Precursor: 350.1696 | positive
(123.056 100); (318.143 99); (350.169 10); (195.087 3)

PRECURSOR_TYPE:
[M+H]+
Formula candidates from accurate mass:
C8H22F3N9OS (+0.9 ppm), C15H22F3N3O3 (+2.9 ppm), C23H21F2N (-5.4 ppm), C16H28ClNO5 (-9.4 ppm), C21H20FN3O (+9.4 ppm); 53 CHNOPSFCl formulas within 10 ppm
Formula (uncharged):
C15H22F3N3O3
Peak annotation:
318.143 C14H19F3N3O2+; 123.056 C6H7N2O+
Calc. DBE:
5
Q: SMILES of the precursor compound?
COCc1nn(C)cc1C(=O)N1CC(C)(C)OC(C)(C(F)(F)F)C1
MS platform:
Bruker timsTOF Pro 2
Which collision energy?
stepped 20/40/60 eV
Collision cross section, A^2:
174.9
